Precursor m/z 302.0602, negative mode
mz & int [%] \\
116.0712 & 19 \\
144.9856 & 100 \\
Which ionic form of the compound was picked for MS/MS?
[M-H]-
What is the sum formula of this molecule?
C13H15ClFNO4
Ion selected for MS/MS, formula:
C13H14ClFNO4-
Identify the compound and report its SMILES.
CN(CCCC(=O)O)C(=O)COc1ccc(F)cc1Cl
MS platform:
Orbitrap ID-X
CE:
30% (normalized)
